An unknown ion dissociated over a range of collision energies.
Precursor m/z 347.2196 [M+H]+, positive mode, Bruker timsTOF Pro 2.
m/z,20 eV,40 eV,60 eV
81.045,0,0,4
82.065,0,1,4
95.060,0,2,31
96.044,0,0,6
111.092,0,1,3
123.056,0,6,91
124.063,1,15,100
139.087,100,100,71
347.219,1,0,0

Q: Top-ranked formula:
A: C17H26N6O2
Q: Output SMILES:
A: CNC(=O)c1ccn(C2CCCN(Cc3c(C)nn(C)c3OC)C2)n1
